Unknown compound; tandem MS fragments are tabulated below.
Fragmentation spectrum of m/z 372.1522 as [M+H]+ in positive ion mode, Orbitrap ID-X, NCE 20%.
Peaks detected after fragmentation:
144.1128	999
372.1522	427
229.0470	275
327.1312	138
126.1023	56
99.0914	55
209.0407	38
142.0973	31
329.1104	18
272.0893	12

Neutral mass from [M+H]+: 372.1522 - 1.0073 = 371.1449 Da.
Mass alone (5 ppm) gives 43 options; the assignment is C17H20F3N3O3, error -2.0 ppm, RDBE 8.
What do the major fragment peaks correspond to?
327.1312 C16H18F3N2O2+, loss of formamide (or NH3 + CO) (CH3NO)
229.0470 C11H8F3O2+, loss of C6H13N3O
144.1128 C6H14N3O+, loss of C11H7F3O2
126.1023 C6H12N3+, loss of C11H9F3O3
99.0914 C5H11N2+, loss of C12H10F3NO3
Matched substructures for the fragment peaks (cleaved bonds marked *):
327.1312 *CN1CCN(C(=O)C2CC2c2ccc(OC(F)(F)F)cc2)CC1
229.0470 *C(=O)C1CC1c1ccc(OC(F)(F)F)cc1
144.1128 *N1CCN(CC(N)=O)CC1
99.0914 *CN1CCN(*)CC1
The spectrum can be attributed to 2-{4-[(1R,2R)-2-[4-(trifluoromethoxy)phenyl]cyclopropanecarbonyl]piperazin-1-yl}acetamide, C17H20F3N3O3, NC(=O)CN1CCN(C(=O)C2CC2c2ccc(OC(F)(F)F)cc2)CC1.
